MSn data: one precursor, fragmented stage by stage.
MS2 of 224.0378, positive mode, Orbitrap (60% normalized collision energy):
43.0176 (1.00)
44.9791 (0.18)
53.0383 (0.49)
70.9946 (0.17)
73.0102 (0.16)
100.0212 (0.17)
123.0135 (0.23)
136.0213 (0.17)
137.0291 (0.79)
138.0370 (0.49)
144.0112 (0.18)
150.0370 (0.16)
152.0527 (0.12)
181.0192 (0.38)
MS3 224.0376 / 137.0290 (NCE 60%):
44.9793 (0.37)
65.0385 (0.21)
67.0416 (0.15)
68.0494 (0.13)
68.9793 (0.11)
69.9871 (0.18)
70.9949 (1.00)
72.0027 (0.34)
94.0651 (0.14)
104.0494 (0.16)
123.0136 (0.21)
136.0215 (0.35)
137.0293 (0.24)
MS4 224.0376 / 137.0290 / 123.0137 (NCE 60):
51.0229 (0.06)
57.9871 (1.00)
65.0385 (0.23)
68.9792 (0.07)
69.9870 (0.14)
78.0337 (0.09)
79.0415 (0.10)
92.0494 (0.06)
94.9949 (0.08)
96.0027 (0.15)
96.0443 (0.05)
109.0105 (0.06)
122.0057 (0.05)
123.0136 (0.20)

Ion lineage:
C10H10NO3S+, minus C3H3O3 gives C7H7NS+, minus CH2 gives C6H5NS+
Fragmented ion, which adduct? [M+H]+. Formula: C10H9NO3S. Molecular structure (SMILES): Cc1ccc(-c2nc(C)c(C(=O)O)s2)o1.
